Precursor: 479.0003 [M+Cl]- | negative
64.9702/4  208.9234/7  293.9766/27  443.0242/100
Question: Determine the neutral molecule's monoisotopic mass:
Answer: 444.0313
Question: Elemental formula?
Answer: C18H18Cl2N2O5S
Question: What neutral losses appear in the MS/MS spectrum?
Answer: ClH (hydrogen chloride) to 443.0242
Question: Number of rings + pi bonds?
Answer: 10
Question: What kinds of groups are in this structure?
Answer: amide; methoxy; sulfonamide; benzene ring; morpholine; aryl chloride
Question: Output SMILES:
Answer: COc1ccc(NC(=O)c2cc(S(=O)(=O)N3CCOCC3)c(Cl)cc2Cl)cc1
Question: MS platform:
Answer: Orbitrap ID-X
Question: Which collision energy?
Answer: NCE 20
